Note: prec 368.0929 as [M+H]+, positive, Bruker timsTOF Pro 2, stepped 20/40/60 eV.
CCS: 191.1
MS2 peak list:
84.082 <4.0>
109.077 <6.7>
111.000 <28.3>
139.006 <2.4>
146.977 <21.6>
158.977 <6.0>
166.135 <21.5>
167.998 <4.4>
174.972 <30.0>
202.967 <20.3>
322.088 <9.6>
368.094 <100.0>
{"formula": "C17H19Cl2N3O2", "groups": "carboxylic acid; tertiary amine; benzene ring; piperidine; pyrazole; aryl chloride", "smiles": "Cn1nccc1C1CCN(C(C(=O)O)c2ccc(Cl)c(Cl)c2)CC1", "name": "2-(3,4-dichlorophenyl)-2-[4-(1-methyl-1H-pyrazol-5-yl)piperidin-1-yl]acetic acid"}
